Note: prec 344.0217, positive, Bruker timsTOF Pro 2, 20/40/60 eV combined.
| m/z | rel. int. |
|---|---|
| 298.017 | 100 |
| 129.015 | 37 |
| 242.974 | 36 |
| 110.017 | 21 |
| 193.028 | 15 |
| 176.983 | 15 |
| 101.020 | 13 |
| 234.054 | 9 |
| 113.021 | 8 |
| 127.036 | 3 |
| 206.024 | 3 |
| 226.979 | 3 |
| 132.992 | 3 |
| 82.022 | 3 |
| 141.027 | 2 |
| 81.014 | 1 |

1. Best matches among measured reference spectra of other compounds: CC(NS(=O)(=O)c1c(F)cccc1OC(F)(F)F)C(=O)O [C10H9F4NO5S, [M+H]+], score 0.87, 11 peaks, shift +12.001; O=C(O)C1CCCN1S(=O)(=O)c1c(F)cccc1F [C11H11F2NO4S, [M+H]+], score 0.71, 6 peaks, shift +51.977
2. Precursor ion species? [M+H]+
3. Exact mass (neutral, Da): 343.0138
4. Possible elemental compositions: C11H10ClN5O4S (+0.6 ppm), C10H8ClFN7O2P (-1.6 ppm), C11H9F4NO5S (+1.9 ppm), C7H14ClF3N3O3PS (+3.0 ppm), C10H13ClF2N3O2PS (+6.3 ppm); 111 CHNOPSFCl formulas within 10 ppm
5. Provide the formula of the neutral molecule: C11H9F4NO5S
6. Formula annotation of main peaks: 298.017 C10H8F4NO3S+; 242.974 C7H3F4O3S+
7. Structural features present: carboxylic acid; sulfonamide; benzene ring; trifluoromethyl; aryl fluoride
8. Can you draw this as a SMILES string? O=C(O)C1CCN1S(=O)(=O)c1c(F)cccc1OC(F)(F)F
